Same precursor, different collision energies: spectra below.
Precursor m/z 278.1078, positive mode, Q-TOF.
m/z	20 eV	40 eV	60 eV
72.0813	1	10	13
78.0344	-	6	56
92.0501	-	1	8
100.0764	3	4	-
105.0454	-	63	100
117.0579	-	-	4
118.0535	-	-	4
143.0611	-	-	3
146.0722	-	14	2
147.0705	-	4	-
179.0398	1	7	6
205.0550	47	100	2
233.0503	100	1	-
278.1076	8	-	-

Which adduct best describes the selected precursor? [M+H]+
Which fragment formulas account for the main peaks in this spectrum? 233.0503 C10H9N4OS+, 205.0550 C9H9N4S+, 78.0344 C5H4N+, 72.0813 C4H10N+
Empirical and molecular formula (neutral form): C12H15N5OS
Inferred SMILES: CC(Sc1n[nH]c(-c2ccccn2)n1)C(=O)N(C)C
Compound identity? N,N-dimethyl-2-{[5-(pyridin-2-yl)-1H-1,2,4-triazol-3-yl]sulfanyl}propanamide
